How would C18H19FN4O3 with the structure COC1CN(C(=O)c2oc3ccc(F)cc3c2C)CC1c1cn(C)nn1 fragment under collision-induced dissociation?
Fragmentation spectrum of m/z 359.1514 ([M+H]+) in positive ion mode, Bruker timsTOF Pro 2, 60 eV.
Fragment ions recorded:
177.0353;100 = C10H6FO2+
101.0390;81 = C8H5+
121.0453;72 = C8H6F+
149.0403;18 = C9H6FO+
133.0450;17 = C9H6F+
75.0230;12
94.0656;10
129.0454;6
108.0809;3
82.0650;3 = C5H8N+
80.0493;3 = C5H6N+
111.0680;3
110.0603;3 = C6H8NO+
107.0607;3 = C6H7N2+
74.0149;3
95.0294;2
